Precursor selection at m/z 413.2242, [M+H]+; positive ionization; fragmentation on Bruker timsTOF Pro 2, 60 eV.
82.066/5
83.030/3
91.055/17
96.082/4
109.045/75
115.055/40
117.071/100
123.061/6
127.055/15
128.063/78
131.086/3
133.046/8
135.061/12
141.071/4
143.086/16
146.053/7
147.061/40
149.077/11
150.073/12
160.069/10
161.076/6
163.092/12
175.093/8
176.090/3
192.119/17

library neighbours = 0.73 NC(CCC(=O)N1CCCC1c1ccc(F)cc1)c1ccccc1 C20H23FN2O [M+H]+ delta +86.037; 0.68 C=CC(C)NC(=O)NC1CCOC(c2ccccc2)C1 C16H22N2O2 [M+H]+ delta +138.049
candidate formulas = C24H29FN2O3 (+1.7 ppm), C15H34FN6O2PS (-4.0 ppm), C14H30ClF5N6 (+6.9 ppm), C29H29FO (-8.1 ppm), C12H29FN10O3S (+9.8 ppm); 85 CHNOPSFCl formulas within 10 ppm
formula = C24H29FN2O3
fragments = 192.119 C12H15FN+, 150.073 C9H9FN+, 147.061 C10H8F+, 135.061 C9H8F+, 109.045 C7H6F+
diagnostic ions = 109.045 = fluorobenzyl
smiles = O=C(NC1CCOC(c2ccccc2)C1)N1CCC(O)(Cc2ccc(F)cc2)CC1
